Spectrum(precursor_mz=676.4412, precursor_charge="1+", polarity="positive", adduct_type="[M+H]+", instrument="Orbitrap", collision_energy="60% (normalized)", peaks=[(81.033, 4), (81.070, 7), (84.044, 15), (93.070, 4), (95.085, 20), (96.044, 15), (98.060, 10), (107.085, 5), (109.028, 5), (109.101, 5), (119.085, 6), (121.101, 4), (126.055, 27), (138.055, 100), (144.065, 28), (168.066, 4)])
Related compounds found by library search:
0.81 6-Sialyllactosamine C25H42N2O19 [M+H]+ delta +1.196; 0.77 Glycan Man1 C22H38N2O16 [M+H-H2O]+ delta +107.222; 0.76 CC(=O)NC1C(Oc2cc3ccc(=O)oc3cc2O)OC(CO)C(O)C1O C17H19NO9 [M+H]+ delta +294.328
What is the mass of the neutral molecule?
675.4346
Write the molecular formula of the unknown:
C38H61NO9
Degrees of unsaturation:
9
Biosynthetic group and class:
Terpenoids > Triterpenoids
2D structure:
CC(=O)NC1C(OC2CCC3(C)C(CCC4(C)C3CC=C3C5CC(C)(C)CCC5(C(=O)O)C(O)CC34C)C2(C)C)OC(CO)C(O)C1O
Organisms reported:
Tetrapleura tetraptera
